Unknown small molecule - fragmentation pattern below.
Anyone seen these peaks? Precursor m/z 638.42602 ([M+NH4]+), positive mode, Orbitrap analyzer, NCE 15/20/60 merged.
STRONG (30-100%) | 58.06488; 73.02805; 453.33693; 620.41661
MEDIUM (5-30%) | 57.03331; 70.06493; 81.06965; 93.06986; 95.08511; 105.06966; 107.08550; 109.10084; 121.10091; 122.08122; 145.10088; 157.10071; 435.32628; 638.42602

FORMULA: C35H56O9
NAME: Cimigenol 3-O-beta-D-xylopyranoside
SMILES: CC1CC2OC3(OC2C(C)(C)O)C1C1(C)CCC24CC25CCC(OC2OCC(O)C(O)C2O)C(C)(C)C5CCC4C1(C)C3O
REPORTED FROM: Actaea racemosa, Actaea cimicifuga, among others
